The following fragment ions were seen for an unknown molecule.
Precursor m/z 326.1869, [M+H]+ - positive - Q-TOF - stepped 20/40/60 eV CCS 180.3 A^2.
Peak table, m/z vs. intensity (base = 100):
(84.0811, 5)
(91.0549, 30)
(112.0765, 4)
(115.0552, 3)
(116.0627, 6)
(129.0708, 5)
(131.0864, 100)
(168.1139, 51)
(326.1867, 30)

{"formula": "C19H23N3O2", "smiles": "Cc1noc(C2CCN(C(=O)C3CCCc4ccccc43)CC2)n1"}
